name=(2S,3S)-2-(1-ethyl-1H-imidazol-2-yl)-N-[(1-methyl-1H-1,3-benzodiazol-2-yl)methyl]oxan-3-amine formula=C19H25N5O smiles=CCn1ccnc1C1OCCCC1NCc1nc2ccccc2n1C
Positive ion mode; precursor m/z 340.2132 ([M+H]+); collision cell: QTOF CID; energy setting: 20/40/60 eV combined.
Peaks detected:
**Large (30-100%)** 145.077 [C9H9N2+] 179.119 [C10H15N2O+] 208.145 [C11H18N3O+] 340.215 [C19H26N5O+]
**Medium (5-30%)** 109.077 [C6H9N2+] 133.077 [C8H9N2+] 151.087 [C8H11N2O+] 181.134 [C10H17N2O+]
**Small (0-5%)** 81.045 [C4H5N2+] 82.053 [C4H6N2+] 111.092 [C6H11N2+] 123.092 [C7H11N2+] 137.072 [C7H9N2O+] 149.108 [C9H13N2+] 177.103 [C10H13N2O+]
